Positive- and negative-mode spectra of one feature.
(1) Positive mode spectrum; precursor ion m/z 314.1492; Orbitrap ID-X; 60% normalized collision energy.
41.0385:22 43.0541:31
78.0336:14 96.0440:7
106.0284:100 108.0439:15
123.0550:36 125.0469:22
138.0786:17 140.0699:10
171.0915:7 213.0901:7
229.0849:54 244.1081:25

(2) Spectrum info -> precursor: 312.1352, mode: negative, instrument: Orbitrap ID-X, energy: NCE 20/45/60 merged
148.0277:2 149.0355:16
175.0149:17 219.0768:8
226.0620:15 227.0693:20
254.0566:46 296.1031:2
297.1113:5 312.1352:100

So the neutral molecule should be 313.1419 from 314.1492 as [M+H]+, 313.1425 from 312.1352 as [M-H]-.
Formula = C17H19N3O3
Fragments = from the [M-H]- precursor, 297.1113 C16H15N3O3-; 254.0566 C13H8N3O3-; 226.0620 C12H8N3O2-; 219.0768 C11H11N2O3-
Smiles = COc1cc(NC(=O)c2cccnc2)ccc1NC(=O)C(C)C
